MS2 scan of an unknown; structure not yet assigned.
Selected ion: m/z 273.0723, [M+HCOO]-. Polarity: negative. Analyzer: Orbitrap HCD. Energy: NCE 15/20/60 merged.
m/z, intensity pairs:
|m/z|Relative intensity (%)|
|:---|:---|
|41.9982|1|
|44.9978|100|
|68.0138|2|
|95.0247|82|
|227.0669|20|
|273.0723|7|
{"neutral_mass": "228.0746", "formula": "C9H12N2O5", "rdbe": "5", "smiles": "O=c1ncccn1C1OC(CO)C(O)C1O", "name": "Zebularine"}
